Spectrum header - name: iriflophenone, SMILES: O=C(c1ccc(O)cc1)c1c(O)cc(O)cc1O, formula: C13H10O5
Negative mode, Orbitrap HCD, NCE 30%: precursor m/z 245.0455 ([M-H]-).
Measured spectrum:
63.023:2 65.003:4 83.013:4 93.034:21 107.013:18 151.003:100 169.013:4 245.045:27
